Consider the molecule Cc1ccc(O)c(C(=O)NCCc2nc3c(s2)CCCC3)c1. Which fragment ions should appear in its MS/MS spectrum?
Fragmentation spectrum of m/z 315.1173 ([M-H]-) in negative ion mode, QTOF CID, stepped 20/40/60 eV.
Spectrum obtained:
| m/z | rel. int. | ion |
|---|---|---|
| 105.035 | 8 | C7H5O- |
| 107.051 | 9 | C7H7O- |
| 124.022 | 5 | C6H6NS- |
| 132.046 | 32 | C8H6NO- |
| 150.056 | 100 | C8H8NO2- |
| 152.054 | 10 | C8H10NS- |
| 315.118 | 36 | C17H19N2O2S- |
